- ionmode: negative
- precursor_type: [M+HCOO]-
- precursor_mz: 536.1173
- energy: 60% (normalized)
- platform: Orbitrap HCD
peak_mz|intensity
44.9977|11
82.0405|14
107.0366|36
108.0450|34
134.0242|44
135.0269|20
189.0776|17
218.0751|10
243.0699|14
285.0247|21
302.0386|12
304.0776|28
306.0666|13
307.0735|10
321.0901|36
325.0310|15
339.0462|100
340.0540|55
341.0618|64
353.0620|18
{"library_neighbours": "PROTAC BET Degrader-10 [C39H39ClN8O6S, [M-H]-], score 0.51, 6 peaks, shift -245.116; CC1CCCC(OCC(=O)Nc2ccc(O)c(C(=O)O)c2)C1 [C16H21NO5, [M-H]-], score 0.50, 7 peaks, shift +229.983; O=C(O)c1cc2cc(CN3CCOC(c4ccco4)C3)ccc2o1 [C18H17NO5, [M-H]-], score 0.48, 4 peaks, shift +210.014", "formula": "C25H22ClN5O2S", "rdbe": "17", "class": "Organoheterocyclic compounds > Thienodiazepines", "smiles": "C1(c2ccc(Cl)cc2)=NC(CC(=O)Nc2ccc(O)cc2)c2nnc(C)n2-c2sc(C)c(C)c21", "name": "birabresib"}
